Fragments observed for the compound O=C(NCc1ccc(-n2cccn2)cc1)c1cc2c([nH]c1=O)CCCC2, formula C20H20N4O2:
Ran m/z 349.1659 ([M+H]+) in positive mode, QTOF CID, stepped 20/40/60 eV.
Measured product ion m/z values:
strong (>30%): 157.0770
medium (5-30%): 128.0629 130.0662
weak (<5%): 103.0553 127.0554 176.0710
